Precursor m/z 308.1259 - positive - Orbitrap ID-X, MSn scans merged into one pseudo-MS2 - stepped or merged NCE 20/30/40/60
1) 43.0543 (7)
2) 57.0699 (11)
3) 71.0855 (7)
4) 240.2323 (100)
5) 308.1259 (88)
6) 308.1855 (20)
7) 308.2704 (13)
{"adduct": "[M+Na]+", "candidate_formulas": "C17H19NO3 (+0.7 ppm), C15H21F2NS (+1.4 ppm), C9H23N3O5S (+2.9 ppm); 13 CHNOPSFCl formulas within 5 ppm", "formula": "C17H19NO3", "class": "Alkaloids and derivatives", "smiles": "O=C(C=CC=Cc1ccc2c(c1)OCO2)N1CCCCC1", "name": "piperine"}
